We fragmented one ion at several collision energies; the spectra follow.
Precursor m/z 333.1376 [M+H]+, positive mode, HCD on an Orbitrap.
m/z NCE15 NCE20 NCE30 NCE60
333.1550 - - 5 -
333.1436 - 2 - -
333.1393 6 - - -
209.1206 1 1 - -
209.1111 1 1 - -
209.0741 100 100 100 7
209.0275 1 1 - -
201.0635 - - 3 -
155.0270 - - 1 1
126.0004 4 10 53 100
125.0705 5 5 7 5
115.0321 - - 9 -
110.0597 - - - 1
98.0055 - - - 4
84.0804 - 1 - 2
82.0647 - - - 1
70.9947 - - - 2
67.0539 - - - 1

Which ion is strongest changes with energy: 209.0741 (C10H13N2OS+) at the low end, 126.0004 (C5H4NOS+) at the high end.
What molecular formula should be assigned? C16H20N4O2S
What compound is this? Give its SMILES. Cc1cc(C)nc(OC2CCCN(C(=O)c3scnc3C)C2)n1
